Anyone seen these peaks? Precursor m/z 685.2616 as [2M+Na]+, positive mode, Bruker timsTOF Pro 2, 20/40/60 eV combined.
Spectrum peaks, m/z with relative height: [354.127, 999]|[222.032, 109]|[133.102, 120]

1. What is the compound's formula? C17H21N3O2S
2. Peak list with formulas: 133.102 C10H13+
3. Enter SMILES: Cc1cc(C)c(CSc2nnc(CN3CCCC3=O)o2)c(C)c1
